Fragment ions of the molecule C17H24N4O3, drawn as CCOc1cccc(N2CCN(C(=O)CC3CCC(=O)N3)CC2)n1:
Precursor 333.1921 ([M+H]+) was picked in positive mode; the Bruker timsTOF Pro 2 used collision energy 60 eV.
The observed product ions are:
# + up to 5%
135.0556 [C7H7N2O+], 165.1026 [C9H13N2O+], 111.0555 [C5H7N2O+], 161.0715 [C9H9N2O+], 123.0557 [C6H7N2O+], 93.0452 [C5H5N2+]
# ++ 5 to 30%
94.0292 [C5H4NO+], 163.0871 [C9H11N2O+], 180.1134 [C9H14N3O+], 119.0608 [C7H7N2+]
# +++ over 30%
137.0713 [C7H9N2O+], 84.0449 [C4H6NO+]
CCS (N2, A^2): 174.9
